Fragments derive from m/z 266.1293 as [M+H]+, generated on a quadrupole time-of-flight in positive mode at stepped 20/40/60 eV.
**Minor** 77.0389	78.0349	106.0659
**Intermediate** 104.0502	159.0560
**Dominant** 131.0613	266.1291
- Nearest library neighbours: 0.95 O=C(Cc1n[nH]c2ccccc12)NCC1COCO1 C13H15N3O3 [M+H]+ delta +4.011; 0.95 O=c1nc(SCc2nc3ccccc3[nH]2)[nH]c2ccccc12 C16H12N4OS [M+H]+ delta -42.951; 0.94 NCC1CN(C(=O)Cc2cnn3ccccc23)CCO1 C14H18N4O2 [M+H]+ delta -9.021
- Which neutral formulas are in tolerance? C8H17ClFN7 (+0.8 ppm), C16H15N3O (+1.9 ppm), C8H19N5O3S (+4.4 ppm), C9H12FN9 (+7.7 ppm), C12H21ClFNO2 (-9.3 ppm); 12 CHNOPSFCl formulas within 10 ppm
- Chemical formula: C16H15N3O
- Groups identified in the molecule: amide; benzene ring; pyridine
- Connectivity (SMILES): CN(C(=O)Cc1c[nH]c2ncccc12)c1ccccc1
